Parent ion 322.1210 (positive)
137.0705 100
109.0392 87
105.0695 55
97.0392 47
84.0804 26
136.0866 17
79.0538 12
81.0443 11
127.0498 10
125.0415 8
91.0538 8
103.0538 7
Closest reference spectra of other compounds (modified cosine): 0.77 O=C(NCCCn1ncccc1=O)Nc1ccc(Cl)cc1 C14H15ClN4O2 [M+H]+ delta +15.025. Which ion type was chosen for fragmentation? [M+H]+. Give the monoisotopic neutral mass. 321.1147. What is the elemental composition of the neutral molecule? C15H19N3O3S. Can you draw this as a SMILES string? Cc1ccc(S(=O)(=O)NCCCn2ncccc2=O)c(C)c1. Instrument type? Orbitrap ID-X. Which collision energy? 60% (normalized).
